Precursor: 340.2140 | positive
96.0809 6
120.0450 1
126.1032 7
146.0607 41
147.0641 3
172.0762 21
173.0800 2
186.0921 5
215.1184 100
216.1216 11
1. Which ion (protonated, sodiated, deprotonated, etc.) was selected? [M+H]+
2. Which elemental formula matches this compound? C19H25N5O
3. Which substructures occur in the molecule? tertiary amine; benzene ring; piperidine
4. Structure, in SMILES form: CC(C)c1nnc(CN2CCCC(c3nc4ccccc4o3)C2)n1C
5. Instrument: Bruker timsTOF Pro 2
6. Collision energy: 40 eV
7. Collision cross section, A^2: 184.3
